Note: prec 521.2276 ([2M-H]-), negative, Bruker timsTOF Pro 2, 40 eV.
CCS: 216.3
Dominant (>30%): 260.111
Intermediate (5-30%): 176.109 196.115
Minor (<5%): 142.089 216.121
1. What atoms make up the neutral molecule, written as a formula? C12H17F2NO3
2. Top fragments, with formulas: 260.111 C12H16F2NO3-
3. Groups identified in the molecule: carboxylic acid, amide, piperidine
4. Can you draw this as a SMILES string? CC1CCCN(C(=O)C2CC(F)(F)C2)C1C(=O)O
5. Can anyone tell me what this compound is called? 1-(3,3-difluorocyclobutanecarbonyl)-3-methylpiperidine-2-carboxylic acid
